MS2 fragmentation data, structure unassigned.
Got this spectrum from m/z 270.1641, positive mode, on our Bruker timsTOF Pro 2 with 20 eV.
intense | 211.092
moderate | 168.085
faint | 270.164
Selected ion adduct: [M+H]+
Anyone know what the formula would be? C13H23N3OS
Which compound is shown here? 1-[2-(4-tert-butyl-1,3-thiazol-2-yl)ethyl]-3-ethyl-3-methylurea
Structure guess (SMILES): CCN(C)C(=O)NCCc1nc(C(C)(C)C)cs1
